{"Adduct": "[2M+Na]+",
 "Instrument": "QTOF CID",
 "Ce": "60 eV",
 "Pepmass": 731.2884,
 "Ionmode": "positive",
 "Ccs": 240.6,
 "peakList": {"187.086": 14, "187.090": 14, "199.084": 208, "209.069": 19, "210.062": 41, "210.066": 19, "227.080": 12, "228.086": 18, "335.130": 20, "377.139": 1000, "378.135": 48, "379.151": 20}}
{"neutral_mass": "354.1492", "formula": "C19H19FN4O2", "precursor_ion": "C38H38F2N8NaO4+", "rdbe": "12", "name": "N-[2-({[3-(4-fluoro-3-methylphenyl)-1,2,4-oxadiazol-5-yl]methyl}amino)phenyl]-N-methylacetamide", "smiles": "CC(=O)N(C)c1ccccc1NCc1nc(-c2ccc(F)c(C)c2)no1"}
